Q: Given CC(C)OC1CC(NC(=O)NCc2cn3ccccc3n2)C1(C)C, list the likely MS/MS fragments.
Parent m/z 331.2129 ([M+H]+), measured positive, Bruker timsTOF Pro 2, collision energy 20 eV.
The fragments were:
**s above 30% of base peak** 148.0875 [C8H10N3+]
**m 5-30%** 174.0667 [C9H8N3O+], 131.0609 [C8H7N2+], 331.2134 [C18H27N4O2+]
CCS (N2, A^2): 190.1
